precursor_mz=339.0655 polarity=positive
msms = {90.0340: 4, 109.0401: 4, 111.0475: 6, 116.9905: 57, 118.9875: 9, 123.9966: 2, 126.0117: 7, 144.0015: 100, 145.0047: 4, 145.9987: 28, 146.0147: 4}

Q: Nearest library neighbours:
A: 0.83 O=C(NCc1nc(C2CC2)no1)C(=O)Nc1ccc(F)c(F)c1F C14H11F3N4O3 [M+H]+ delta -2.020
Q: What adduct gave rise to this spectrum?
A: [M+H]+
Q: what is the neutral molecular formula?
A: C14H12ClFN4O3
Q: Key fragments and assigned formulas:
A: 144.0015 C6H4ClFN+; 111.0475 C6H6FN+; 109.0401 C5H5N2O+; 90.0340 C6H4N+
Q: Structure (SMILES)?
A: O=C(NCc1nc(C2CC2)no1)C(=O)Nc1ccc(Cl)cc1F
Q: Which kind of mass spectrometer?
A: Bruker timsTOF Pro 2
Q: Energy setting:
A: 60 eV
Q: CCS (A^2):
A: 181.8
